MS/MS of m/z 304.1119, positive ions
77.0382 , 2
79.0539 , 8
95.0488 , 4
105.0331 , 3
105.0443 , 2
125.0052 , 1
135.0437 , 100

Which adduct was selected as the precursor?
[M+H]+
Formula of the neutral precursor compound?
C15H17N3O2S
Predicted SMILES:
c1cnc(SCCCNCc2ccc3c(c2)OCO3)nc1
Identify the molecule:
N-(1,3-benzodioxol-5-ylmethyl)-N-[3-(2-pyrimidinylsulfanyl)propyl]amine
Instrument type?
Orbitrap ID-X
Which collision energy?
NCE 60
